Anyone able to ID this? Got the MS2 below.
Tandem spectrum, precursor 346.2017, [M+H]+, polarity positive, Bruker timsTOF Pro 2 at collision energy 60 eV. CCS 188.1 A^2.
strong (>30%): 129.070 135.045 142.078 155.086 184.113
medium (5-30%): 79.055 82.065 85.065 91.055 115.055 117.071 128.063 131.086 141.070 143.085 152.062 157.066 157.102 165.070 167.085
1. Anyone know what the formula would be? C20H27NO4
2. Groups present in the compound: carboxylic acid; amide; benzene ring; piperidine
3. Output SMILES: O=C(O)c1ccccc1CC1CCN(C(=O)CC2CCCCO2)CC1
